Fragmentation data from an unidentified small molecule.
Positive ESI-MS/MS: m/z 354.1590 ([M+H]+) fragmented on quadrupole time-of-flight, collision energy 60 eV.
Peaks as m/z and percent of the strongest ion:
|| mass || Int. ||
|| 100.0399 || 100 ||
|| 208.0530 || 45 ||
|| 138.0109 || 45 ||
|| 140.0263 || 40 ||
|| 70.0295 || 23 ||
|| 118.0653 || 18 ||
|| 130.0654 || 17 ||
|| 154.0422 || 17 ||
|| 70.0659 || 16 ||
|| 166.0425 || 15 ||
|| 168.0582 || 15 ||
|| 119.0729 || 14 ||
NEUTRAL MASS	353.1506
PRECURSOR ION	C17H25ClN3O3+
FRAGMENTS	208.0530 C11H11ClNO+; 154.0422 C8H9ClN+; 140.0263 C7H7ClN+; 138.0109 C7H5ClN+; 130.0654 C9H8N+; 118.0653 C8H8N+; 100.0399 C4H6NO2+; 70.0295 C3H4NO+
DIAGNOSTIC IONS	70.0659 = pyrrolinium (proline/pyrrolidine immonium)
FORMULA	C17H24ClN3O3
RDBE	7
GROUPS	methoxy; aniline nitrogen; urea; benzene ring; morpholine; pyrrolidine; aryl chloride
SMILES	COC1CCN(C(=O)NCC2CN(c3ccc(Cl)cc3)CCO2)C1
